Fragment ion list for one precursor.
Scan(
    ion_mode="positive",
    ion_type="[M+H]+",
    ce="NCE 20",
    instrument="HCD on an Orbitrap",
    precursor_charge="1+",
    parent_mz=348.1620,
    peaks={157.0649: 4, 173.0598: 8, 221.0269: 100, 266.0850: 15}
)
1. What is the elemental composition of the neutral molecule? C19H25NO3S
2. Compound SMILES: CCN(C1CCCCC1)S(=O)(=O)c1ccc(OC)c2ccccc12
3. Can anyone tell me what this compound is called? N-cyclohexyl-N-ethyl-4-methoxynaphthalene-1-sulfonamide
